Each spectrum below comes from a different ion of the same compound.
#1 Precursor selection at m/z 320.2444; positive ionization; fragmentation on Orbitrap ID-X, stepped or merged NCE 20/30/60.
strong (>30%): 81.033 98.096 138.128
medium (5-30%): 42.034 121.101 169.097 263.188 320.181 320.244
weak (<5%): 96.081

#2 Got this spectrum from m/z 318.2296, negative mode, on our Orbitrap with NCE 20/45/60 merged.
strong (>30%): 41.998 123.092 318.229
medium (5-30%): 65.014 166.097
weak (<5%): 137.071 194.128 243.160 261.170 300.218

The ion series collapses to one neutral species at 319.2371 from 320.2444 as [M+H]+; 319.2369 from 318.2296 as [M-H]-.
{"formula": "C17H29N5O", "fragments": "from the [M-H]- precursor, 300.218 C17H26N5-, 166.097 C8H12N3O-, 123.092 C7H11N2-, 65.014 C3HN2-, 41.998 CNO-", "smiles": "CC1(C)CC(=NNC(=O)c2cc(C(C)(C)C)[nH]n2)CC(C)(C)N1", "name": "3-tert-butyl-N'-(2,2,6,6-tetramethyl-4-piperidinylidene)-1H-pyrazole-5-carbohydrazide"}
